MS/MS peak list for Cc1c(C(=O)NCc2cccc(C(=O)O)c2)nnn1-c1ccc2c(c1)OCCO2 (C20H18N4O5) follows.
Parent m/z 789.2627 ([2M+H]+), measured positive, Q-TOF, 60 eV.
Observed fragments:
[134.060,0.13] (C8H8NO+)
[135.045,0.76] (C8H7O2+)
[162.056,0.16] (C9H8NO2+)
[175.064,0.09]
[189.079,0.14] (C9H9N4O+)
[190.086,1.00]
[216.067,0.64]
[232.085,0.22]
[244.072,0.09] (C12H10N3O3+)
[395.135,0.49] (C20H19N4O5+)
Collision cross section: 280.0
